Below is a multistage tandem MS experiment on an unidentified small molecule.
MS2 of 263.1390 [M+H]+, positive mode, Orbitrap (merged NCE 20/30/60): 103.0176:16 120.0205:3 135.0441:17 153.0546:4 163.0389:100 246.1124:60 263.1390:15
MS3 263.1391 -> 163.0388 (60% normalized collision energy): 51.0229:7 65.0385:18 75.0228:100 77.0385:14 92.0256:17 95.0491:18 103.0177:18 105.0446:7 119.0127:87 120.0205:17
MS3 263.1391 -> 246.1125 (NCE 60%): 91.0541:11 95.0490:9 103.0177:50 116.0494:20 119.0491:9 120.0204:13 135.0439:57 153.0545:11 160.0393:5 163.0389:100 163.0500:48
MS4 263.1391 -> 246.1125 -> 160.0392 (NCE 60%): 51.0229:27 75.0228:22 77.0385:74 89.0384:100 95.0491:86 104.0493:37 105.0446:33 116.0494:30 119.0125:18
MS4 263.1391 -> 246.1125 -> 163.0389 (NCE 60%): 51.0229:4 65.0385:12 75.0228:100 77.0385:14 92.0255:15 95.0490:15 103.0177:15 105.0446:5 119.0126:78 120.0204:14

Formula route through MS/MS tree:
C14H19N2O3+ -(C5H12N2)-> C9H7O3+
C14H19N2O3+ -(H3N)-> C14H16NO3+ -(C5H10O)-> C9H6NO2+
C14H19N2O3+ -(H3N)-> C14H16NO3+ -(C5H9N)-> C9H7O3+
FORMULA: C14H18N2O3
SMILES: COC(=O)c1ccc(C(=O)N2CCC(N)CC2)cc1
